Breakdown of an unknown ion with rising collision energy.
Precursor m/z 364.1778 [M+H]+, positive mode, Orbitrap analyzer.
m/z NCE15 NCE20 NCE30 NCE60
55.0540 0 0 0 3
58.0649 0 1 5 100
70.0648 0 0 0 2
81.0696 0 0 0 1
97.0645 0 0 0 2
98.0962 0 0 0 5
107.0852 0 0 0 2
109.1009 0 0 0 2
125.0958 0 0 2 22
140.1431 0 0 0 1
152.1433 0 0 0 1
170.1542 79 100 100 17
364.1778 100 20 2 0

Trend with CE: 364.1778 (C19H27ClN3O2+) dominant early, 58.0649 (C3H8N+) dominant late.
Key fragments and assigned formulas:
170.1542 C10H20NO+, 125.0958 C8H13O+, 58.0649 C3H8N+
Deduce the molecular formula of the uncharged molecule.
C19H26ClN3O2
Identify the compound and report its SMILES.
CC(C)C1(CO)CCCN(CCc2nc(-c3cccc(Cl)c3)no2)C1
Title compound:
(1-{2-[3-(3-chlorophenyl)-1,2,4-oxadiazol-5-yl]ethyl}-3-(propan-2-yl)piperidin-3-yl)methanol
